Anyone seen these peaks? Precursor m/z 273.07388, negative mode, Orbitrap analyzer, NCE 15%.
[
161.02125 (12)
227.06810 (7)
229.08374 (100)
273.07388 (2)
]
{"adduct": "[M-H]-", "neutral_mass": "274.0817", "formula": "C13H13F3O3", "neutral_losses": "CO2 (carbon dioxide) to 229.08374, CH2O2 (formic acid (or H2O + CO)) to 227.06810", "smiles": "O=C(O)C1(c2cccc(C(F)(F)F)c2)CCOCC1"}
